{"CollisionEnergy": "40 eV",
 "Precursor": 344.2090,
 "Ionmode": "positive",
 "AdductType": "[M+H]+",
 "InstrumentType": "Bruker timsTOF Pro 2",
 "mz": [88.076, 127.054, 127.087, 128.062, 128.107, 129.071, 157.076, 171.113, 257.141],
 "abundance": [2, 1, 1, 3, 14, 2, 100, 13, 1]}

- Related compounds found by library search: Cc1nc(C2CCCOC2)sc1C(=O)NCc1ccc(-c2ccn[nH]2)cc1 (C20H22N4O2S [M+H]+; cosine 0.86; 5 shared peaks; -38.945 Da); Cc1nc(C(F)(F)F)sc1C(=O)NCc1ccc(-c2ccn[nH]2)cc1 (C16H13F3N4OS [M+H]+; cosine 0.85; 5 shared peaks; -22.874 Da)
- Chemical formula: C18H25N5O2
- Main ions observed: 171.113 C8H15N2O2+, 157.076 C10H9N2+, 128.107 C7H14NO+
- What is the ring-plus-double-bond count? 9
- Compound: 1-[2-(morpholin-4-yl)propyl]-3-{[4-(1H-pyrazol-5-yl)phenyl]methyl}urea
- Proposed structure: C(=O)(NCc1ccc(-c2ccn[nH]2)cc1)NCC(C)N1CCOCC1
